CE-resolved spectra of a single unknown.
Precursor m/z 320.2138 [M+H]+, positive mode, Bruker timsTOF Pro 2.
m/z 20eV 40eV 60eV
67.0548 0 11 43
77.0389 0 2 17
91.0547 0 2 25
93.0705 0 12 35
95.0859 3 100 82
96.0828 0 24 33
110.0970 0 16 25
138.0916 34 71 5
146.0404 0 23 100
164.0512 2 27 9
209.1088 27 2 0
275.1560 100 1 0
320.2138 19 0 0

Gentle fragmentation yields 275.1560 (C16H20FN2O+) as the main ion, while stronger fragmentation makes 146.0404 (C9H5FN+) the main ion.
Fragments	275.1560 C16H20FN2O+, 209.1088 C11H14FN2O+, 164.0512 C9H7FNO+, 146.0404 C9H5FN+, 138.0916 C8H12NO+, 110.0970 C7H12N+, 96.0828 C6H10N+, 95.0859 C7H11+
Formula	C18H26FN3O
Smiles	CN(C)C(CNC(=O)N1CCCC12CCC2)c1ccc(F)cc1
Name	N-[2-(dimethylamino)-2-(4-fluorophenyl)ethyl]-5-azaspiro[3.4]octane-5-carboxamide
